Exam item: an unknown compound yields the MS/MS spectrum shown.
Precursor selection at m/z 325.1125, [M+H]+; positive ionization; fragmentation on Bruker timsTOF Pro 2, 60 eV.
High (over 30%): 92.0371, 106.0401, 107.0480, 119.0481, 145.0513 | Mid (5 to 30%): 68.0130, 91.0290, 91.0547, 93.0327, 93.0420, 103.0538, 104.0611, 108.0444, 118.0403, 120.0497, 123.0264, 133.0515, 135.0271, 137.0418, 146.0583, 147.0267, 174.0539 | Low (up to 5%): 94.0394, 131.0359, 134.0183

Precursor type [M+H]+; M(neutral) = 325.1125 - 1.0073 = 324.1052 Da.
For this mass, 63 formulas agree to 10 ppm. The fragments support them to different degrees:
C14H17FN4O2S -1.2 ppm, 96%
C17H16N4OS +2.3 ppm, 96%
C13H16N4O6 -5.4 ppm, 97%
C14H14F2N4O3 +5.6 ppm, 94%
On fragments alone C17H16N4OS and C13H16N4O6 are a draw. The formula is C17H16N4OS (+2.3 ppm, RDBE 12).
MS2 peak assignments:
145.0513 C7H5N4+, loss of C10H12OS
137.0418 C8H9S+, loss of C9H8N4O
135.0271 C8H7S+, loss of C9H10N4O
118.0403 C6H4N3+, loss of C11H13NOS
106.0401 C5H4N3+, loss of C12H13NOS
Substructure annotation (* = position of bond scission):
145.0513 *c1cc(*)n2ncc(C#N)c2n1
Spectrum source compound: CC(C)c1ccc(SCc2cc(O)n3ncc(C#N)c3n2)cc1, C17H16N4OS.
